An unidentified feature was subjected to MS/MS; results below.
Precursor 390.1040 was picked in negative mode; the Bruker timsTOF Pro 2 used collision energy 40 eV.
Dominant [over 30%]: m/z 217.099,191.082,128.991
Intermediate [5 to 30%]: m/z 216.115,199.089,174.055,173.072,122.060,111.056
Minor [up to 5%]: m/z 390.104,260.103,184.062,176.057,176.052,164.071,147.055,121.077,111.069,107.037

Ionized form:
[M-H]-
What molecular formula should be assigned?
C19H19ClFN3O3
Q: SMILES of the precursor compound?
CCc1c[nH]c(=O)c(C(=O)N2CCN(C(=O)c3c(F)cccc3Cl)CC2)c1
